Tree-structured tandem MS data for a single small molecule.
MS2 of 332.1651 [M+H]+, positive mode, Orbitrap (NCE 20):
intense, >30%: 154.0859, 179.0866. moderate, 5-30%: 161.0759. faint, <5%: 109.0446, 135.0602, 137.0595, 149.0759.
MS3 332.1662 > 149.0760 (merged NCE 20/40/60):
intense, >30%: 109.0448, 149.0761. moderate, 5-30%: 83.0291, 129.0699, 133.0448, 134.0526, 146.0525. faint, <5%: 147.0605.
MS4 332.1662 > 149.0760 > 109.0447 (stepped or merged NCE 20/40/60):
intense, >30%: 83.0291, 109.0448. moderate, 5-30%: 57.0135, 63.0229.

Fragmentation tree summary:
C19H23FNO3+ -(C9H13NO3)-> C10H10F+ -(C3H4)-> C7H6F+
FORMULA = C19H22FNO3
SMILES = CC(C)c1ccoc1C(=O)NC1(c2cccc(F)c2)CCOCC1
NAME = N-[4-(3-fluorophenyl)oxan-4-yl]-3-(propan-2-yl)furan-2-carboxamide
